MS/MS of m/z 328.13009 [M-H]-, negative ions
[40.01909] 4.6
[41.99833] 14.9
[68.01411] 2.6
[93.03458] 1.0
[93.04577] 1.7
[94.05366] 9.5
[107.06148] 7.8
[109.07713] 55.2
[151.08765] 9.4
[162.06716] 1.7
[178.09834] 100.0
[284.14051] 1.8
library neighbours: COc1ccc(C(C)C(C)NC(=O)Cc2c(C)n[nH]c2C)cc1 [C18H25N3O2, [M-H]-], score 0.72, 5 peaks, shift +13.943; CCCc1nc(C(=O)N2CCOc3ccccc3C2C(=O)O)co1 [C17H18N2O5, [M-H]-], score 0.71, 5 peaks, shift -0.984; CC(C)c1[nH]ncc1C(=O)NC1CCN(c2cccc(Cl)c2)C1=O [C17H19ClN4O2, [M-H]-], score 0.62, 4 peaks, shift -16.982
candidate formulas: C17H19N3O4 (-0.6 ppm), C11H20N7O3P (+2.6 ppm), C12H22F3N3O2S (-3.4 ppm), C10H16FN9O3 (+4.1 ppm); 24 CHNOPSFCl formulas within 5 ppm
formula: C17H19N3O4
smiles: Cc1nn(C)c(C)c1C(=O)N1CCOc2ccccc2C1C(=O)O
instrument: Orbitrap ID-X, MSn scans merged into one pseudo-MS2
collision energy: merged NCE 15/20/40/60
